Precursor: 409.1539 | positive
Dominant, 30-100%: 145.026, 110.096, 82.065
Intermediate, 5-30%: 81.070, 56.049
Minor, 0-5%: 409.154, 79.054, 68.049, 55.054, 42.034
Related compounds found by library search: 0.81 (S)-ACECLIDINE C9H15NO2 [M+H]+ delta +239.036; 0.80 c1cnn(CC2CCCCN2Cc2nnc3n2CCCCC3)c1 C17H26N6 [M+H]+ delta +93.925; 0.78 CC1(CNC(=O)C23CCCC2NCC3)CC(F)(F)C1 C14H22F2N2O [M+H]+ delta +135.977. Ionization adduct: [M+H]+. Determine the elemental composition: C21H20F4N2O2. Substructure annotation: tertiary amine, carbamate, benzene ring, piperidine, aryl fluoride. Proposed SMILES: O=C(OC1CN2CCC1CC2)N(Cc1cc(F)c(F)c(F)c1)c1cccc(F)c1. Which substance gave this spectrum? Tarafenacin. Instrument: Orbitrap ID-X. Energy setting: 45% (normalized).
